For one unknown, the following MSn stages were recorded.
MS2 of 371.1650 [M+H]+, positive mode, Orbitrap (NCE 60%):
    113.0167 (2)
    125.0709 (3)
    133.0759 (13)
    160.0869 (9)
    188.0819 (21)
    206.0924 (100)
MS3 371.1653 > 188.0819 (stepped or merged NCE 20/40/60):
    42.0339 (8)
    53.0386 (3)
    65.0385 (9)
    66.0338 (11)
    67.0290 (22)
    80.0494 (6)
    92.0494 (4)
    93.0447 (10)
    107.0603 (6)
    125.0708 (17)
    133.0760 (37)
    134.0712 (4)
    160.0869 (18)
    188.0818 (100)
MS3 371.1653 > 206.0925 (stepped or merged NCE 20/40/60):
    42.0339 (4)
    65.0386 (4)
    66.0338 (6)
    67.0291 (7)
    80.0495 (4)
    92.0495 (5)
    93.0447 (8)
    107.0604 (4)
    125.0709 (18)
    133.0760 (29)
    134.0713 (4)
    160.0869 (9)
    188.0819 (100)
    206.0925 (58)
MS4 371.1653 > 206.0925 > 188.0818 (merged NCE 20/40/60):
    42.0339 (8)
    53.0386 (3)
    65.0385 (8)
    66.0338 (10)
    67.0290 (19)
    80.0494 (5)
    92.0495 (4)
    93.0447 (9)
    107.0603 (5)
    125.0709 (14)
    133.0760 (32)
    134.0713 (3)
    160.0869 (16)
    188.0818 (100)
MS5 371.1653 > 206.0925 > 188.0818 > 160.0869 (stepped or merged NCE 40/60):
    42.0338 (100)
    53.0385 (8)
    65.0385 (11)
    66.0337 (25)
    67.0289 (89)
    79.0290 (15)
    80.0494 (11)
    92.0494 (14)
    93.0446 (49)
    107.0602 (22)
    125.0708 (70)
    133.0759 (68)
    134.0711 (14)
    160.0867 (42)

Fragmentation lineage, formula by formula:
C18H23N6OS+ -(C8H13N3S)-> C10H10N3O+
{"formula": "C18H22N6OS", "smiles": "Cc1cc(C)n2nc(C)c(C(=O)NC3CCN(c4nccs4)CC3)c2n1"}
